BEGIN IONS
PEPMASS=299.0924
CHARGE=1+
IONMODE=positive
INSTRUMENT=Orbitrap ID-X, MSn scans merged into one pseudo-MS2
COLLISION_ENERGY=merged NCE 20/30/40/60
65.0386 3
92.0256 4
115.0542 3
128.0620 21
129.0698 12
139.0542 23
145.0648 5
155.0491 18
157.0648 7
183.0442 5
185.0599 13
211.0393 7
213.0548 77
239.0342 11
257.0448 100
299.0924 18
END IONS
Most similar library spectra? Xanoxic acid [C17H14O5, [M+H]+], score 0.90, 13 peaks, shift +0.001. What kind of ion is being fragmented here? [M+H]+. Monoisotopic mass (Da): 298.0841. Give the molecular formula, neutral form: C17H14O5. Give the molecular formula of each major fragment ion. 257.0448 C14H9O5+; 213.0548 C13H9O3+; 185.0599 C12H9O2+. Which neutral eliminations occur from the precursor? C3H6 (propene) to 257.0448. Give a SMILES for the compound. CC(C)Oc1ccc2c(=O)c3cc(C(=O)O)ccc3oc2c1.
